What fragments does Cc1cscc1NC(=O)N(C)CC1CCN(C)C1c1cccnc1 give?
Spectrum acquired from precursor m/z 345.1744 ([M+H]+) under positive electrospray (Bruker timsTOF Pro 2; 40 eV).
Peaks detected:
173.108 100;
120.081 73;
163.123 63;
140.017 58;
175.123 41;
132.081 39;
96.081 33;
130.066 16;
144.081 9;
206.165 9;
80.049 7;
84.081 6;
83.073 6;
118.065 5;
117.058 4;
106.065 4;
161.108 4;
126.038 4;
94.065 3;
142.013 3
CCS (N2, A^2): 183.9
